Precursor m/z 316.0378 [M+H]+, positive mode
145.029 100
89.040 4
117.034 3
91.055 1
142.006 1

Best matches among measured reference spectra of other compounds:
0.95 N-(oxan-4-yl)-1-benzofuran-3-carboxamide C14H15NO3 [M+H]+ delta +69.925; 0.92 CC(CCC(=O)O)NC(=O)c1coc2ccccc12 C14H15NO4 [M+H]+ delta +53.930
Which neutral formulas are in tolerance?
C9H10ClN7O2S (0.0 ppm), C11H7F2N3O6 (+0.7 ppm), C8H12Cl2FN5O3 (+1.3 ppm), C16H10ClNO4 (+2.2 ppm), C6H9Cl2F2N9 (-6.6 ppm); 74 CHNOPSFCl formulas within 10 ppm
Suggest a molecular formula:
C16H10ClNO4
Proposed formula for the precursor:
C16H11ClNO4+
SMILES:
c1oc2ccccc2c1C(=O)Nc1ccc(C(=O)O)c(Cl)c1
Name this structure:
4-(1-benzofuran-3-amido)-2-chlorobenzoic acid
Which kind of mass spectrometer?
Bruker timsTOF Pro 2
Collision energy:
40 eV
Collision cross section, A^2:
174.2
